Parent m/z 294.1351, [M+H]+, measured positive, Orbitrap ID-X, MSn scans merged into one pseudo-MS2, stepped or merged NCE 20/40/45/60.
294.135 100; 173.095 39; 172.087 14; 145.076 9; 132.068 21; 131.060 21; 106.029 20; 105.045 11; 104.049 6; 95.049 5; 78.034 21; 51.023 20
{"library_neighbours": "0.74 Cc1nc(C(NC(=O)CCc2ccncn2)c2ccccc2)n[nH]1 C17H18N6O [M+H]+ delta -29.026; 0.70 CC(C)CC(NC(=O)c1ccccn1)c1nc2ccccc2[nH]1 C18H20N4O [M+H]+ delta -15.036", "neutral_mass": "293.1277", "formula": "C16H15N5O", "fragments": "173.095 C10H11N3+, 172.087 C10H10N3+, 106.029 C6H4NO+, 105.045 C6H5N2+, 78.034 C5H4N+", "smiles": "Cc1nccn1-c1ccc(CNC(=O)c2cccnc2)cn1"}
